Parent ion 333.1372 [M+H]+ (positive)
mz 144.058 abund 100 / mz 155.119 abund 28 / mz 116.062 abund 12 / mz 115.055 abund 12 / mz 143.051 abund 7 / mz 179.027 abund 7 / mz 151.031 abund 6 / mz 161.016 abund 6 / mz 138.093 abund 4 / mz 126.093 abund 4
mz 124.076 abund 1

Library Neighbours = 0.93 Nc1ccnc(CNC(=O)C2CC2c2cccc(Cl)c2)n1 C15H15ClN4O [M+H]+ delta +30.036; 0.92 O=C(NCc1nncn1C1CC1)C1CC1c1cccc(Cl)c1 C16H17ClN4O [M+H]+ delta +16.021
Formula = C18H21ClN2O2
Fragments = 179.027 C10H8ClO+; 155.119 C8H15N2O+; 143.051 C10H7O+; 116.062 C9H8+; 115.055 C9H7+
Smiles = CN1CC2C(CCCN2C(=O)C2CC2c2cccc(Cl)c2)C1=O
Instrument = Bruker timsTOF Pro 2
Collision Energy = 40 eV
Ccs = 187.2
